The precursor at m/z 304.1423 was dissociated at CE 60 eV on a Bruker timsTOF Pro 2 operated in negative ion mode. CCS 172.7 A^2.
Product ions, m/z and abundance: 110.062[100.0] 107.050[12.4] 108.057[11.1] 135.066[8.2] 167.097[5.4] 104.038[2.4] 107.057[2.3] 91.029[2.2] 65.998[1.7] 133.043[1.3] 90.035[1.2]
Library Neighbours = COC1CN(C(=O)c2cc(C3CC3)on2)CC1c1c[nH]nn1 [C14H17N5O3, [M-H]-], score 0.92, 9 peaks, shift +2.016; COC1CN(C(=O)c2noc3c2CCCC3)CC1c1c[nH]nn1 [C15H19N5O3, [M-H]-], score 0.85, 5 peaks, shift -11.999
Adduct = [M-H]-
Candidate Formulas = C14H19N5O3 (+2.6 ppm), C8H21F2N5O5 (-4.9 ppm), C12H16FN9 (-5.5 ppm), C9H19F4N5O2 (+6.8 ppm), C14H22ClF2N3 (+8.3 ppm); 18 CHNOPSFCl formulas within 10 ppm
Formula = C14H19N5O3
Fragments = 135.066 C6H7N4-, 110.062 C6H8NO-, 108.057 C5H6N3-
Smiles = COC1CN(C(=O)c2cc(C(C)C)on2)CC1c1c[nH]nn1
Name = 4-[(3S,4S)-4-methoxy-1-[5-(propan-2-yl)-1,2-oxazole-3-carbonyl]pyrrolidin-3-yl]-1H-1,2,3-triazole
